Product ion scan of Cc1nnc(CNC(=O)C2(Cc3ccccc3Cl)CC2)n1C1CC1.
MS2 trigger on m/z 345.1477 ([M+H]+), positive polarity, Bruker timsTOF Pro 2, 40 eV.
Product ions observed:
{"ms2": [[96.056,6,"C4H6N3+"],[115.055,7,"C9H7+"],[125.016,49,"C7H6Cl+"],[127.055,4,"C10H7+"],[128.062,10,"C10H8+"],[129.070,69,"C10H9+"],[130.078,100,"C10H10+"],[136.088,13,"C7H10N3+"],[137.016,9,"C8H6Cl+"],[150.024,2,"C9H7Cl+"],[151.032,15,"C9H8Cl+"],[163.031,12,"C10H8Cl+"],[165.047,89,"C10H10Cl+"],[193.042,19,"C11H10ClO+"],[345.148,2,"C18H22ClN4O+"]]}
